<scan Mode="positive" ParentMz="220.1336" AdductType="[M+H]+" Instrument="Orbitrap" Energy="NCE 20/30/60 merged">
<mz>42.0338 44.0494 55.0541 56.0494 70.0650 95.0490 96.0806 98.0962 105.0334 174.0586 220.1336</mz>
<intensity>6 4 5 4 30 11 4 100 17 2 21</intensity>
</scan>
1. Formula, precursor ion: C13H18NO2+
2. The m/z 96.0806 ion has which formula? C6H10N+
3. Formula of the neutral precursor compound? C13H17NO2
4. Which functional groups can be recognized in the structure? ester; tertiary amine; benzene ring; pyrrolidine
5. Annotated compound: (S)-UFR2709
6. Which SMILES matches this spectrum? CN1CCCC1COC(=O)c1ccccc1
